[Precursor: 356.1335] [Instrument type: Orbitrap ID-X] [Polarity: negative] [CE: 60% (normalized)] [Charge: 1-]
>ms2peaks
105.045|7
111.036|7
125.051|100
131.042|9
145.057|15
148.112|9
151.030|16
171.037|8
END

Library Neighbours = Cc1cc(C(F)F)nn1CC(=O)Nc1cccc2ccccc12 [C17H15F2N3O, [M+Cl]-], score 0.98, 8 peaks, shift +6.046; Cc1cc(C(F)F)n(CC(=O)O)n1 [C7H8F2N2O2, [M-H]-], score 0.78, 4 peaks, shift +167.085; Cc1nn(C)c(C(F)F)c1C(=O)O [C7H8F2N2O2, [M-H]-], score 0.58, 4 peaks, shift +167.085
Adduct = [M+Cl]-
Formula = C17H21F2N3O
Name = N-(4-sec-butylphenyl)-2-[3-(difluoromethyl)-5-methyl-1H-pyrazol-1-yl]acetamide
Smiles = CCC(C)c1ccc(NC(=O)Cn2nc(C(F)F)cc2C)cc1
